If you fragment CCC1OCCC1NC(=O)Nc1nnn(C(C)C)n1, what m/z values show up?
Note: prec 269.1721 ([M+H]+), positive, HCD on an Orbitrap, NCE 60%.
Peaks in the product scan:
41.0384 -- 19 "C3H5+" / 43.0177 -- 22 "C2H3O+" / 44.0493 -- 13 "C2H6N+" / 53.0384 -- 14 "C4H5+" / 55.0540 -- 57 "C4H7+" / 56.0492 -- 50 "C3H6N+" / 57.0332 -- 16 "C3H5O+" / 58.0397 -- 17 / 69.0695 -- 24 "C5H9+" / 79.0539 -- 61 "C6H7+" / 81.0695 -- 100 "C6H9+" / 86.0457 -- 46 "CH4N5+" / 86.0960 -- 9 "C5H12N+" / 98.0961 -- 24 "C6H12N+" / 112.0250 -- 36 "C2H2N5O+" / 129.0516 -- 26 "C2H5N6O+"
